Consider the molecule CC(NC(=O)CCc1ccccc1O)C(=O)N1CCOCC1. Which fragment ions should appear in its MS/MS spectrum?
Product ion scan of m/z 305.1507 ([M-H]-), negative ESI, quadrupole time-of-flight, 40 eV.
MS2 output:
big peaks (30-100%)	88.041 [C3H6NO2-] / 112.041 [C5H6NO2-] / 174.092 [C11H12NO-] / 147.046 [C9H7O2-] / 119.051 [C8H7O-] / 93.034 [C6H5O-]
mid-size peaks (5-30%)	133.066 [C9H9O-] / 147.082 / 68.050 [C4H6N-] / 172.076 [C11H10NO-] / 124.042 [C6H6NO2-]
small peaks (0-5%)	132.057 [C9H8O-] / 84.045 [C4H6NO-] / 121.066 [C8H9O-] / 103.057 [C8H7-] / 106.040
